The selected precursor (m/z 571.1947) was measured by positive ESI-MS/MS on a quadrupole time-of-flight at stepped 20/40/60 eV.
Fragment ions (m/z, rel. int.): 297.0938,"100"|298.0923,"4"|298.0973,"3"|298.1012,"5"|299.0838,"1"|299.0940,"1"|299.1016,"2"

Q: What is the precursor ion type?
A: [2M+Na]+
Q: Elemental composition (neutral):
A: C11H13F3N4O
Q: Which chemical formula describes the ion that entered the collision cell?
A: C22H26F6N8NaO2+
Q: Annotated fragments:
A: 297.0938 C11H13F3N4NaO+
